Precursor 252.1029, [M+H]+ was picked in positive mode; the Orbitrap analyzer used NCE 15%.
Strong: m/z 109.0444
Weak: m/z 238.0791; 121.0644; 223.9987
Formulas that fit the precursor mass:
C10H19Cl2N3 (+0.1 ppm), C13H14FNO3 (-0.6 ppm), C9H13N7S (+1.2 ppm), C8H15ClFN5O (+2.8 ppm), C6H14FN7OS (-3.3 ppm); 9 CHNOPSFCl formulas within 5 ppm
Empirical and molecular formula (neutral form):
C13H14FNO3
How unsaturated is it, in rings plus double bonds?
7
Structural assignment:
CN(Cc1ccc(F)cc1)C(=O)C1(C(=O)O)CC1
